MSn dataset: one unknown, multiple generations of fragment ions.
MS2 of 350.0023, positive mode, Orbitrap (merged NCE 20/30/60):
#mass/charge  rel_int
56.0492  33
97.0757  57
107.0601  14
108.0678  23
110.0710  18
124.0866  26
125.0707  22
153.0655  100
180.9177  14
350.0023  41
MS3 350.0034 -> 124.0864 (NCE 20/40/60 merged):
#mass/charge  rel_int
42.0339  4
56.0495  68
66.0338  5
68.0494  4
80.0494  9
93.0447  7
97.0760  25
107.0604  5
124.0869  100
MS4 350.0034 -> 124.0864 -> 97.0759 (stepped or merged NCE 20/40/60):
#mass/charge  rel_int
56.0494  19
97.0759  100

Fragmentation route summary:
C11H13ClN3O4S2+ -(C5H3ClO4S2)-> C6H10N3+ -(CHN)-> C5H9N2+
1. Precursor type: [M+H]+
2. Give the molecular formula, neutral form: C11H12ClN3O4S2
3. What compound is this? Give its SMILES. c1cc(S(=O)(=O)NC(C(=O)O)c2cnn(C)c2C)sc1Cl
4. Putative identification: 2-(5-chlorothiophene-2-sulfonamido)-2-(1,5-dimethyl-1H-pyrazol-4-yl)acetic acid
